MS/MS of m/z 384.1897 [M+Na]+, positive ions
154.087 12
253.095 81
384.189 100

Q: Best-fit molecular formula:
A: C19H27N3O4
Q: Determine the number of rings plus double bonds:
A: 8
Q: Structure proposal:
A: COC1CN(C(=O)NC2CCN(Cc3ccc(C)cc3)C2=O)CC1OC
Q: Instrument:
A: Bruker timsTOF Pro 2
Q: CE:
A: 40 eV
Q: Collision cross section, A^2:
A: 176.3
